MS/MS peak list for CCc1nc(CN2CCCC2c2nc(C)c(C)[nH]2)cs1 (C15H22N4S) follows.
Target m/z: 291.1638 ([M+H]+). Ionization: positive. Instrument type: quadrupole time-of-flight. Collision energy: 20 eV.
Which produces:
strong (>30%): 195.0959 [C10H15N2S+]
medium (5-30%): 97.0764 [C5H9N2+] 126.0377 [C6H8NS+] 149.1078 [C9H13N2+] 197.0924 291.1645 [C15H23N4S+]
weak (<5%): 137.1080 [C8H13N2+]
CCS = 167.3
